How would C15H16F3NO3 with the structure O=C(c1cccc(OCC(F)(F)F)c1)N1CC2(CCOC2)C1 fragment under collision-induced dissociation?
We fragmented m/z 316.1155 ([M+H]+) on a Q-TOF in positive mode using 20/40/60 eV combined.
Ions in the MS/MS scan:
strong (>30%): 203.033 [C9H6F3O2+] 316.116 [C15H17F3NO3+]
medium (5-30%): 83.030 92.026 [C6H4O+] 111.024 127.036 [C7H5F2+] 175.037 [C8H6F3O+]
weak (<5%): 77.039 [C6H5+]
Collision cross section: 173.1
